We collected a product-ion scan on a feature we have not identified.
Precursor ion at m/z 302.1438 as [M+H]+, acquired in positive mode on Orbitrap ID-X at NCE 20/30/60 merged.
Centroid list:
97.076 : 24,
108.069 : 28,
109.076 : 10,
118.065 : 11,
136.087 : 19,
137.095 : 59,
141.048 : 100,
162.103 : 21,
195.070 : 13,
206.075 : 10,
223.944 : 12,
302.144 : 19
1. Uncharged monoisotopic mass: 301.1361
2. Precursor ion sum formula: C15H20N5S+
3. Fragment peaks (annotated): 137.095 C7H11N3+, 136.087 C7H10N3+, 108.069 C6H8N2+
4. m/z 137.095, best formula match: C7H11N3+
5. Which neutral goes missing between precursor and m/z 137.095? C8H9N2S
6. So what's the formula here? C15H19N5S
7. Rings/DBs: 9
8. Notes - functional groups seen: aniline nitrogen; benzene ring
9. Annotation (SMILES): Cc1ccc(NC(=S)NN(C)c2nc(C)cnc2C)cc1
